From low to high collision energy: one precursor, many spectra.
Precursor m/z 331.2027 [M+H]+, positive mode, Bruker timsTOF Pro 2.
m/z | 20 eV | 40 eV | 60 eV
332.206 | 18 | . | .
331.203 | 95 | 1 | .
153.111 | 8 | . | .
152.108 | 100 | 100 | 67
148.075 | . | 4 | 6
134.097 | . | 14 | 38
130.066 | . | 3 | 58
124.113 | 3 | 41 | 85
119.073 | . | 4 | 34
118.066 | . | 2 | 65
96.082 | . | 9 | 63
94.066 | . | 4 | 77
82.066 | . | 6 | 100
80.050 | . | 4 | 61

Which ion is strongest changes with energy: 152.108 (C9H14NO+) at the low end, 82.066 (C5H8N+) at the high end.
1. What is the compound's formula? C19H26N2O3
2. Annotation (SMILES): CCN(C(=O)C1CCN(C2CC2)CC1)c1ccccc1C(=O)OC
